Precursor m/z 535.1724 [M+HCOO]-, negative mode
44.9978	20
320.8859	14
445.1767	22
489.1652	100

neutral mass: 490.1740
formula: C23H22F4N6O2
neutral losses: CH2O2 (formic acid from the adduct) to 489.1652
smiles: Cc1cc(C(C)Nc2nccc(N3C(=O)OCC3C(C)F)n2)ncc1-c1ccnc(C(F)(F)F)c1
instrument: Orbitrap ID-X
collision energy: 15% (normalized)
